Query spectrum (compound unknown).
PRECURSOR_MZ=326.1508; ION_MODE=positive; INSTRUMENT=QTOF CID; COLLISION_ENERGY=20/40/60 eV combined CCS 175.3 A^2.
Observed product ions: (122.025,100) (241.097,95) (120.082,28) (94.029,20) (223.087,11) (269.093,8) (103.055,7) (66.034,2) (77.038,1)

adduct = [M+H]+
neutral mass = 325.1426
fragments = 269.093 C15H13N2O3+, 241.097 C14H13N2O2+, 223.087 C14H11N2O+, 122.025 C6H4NO2+, 120.082 C8H10N+, 103.055 C8H7+, 94.029 C5H4NO+
diagnostic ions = 120.082 = phenylalanine immonium
formula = C18H19N3O3
smiles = c1ccccc1CC(NC(=O)c1cccnc1O)C(=O)NC1CC1
name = N-cyclopropyl-2-[(2-hydroxypyridin-3-yl)formamido]-3-phenylpropanamide
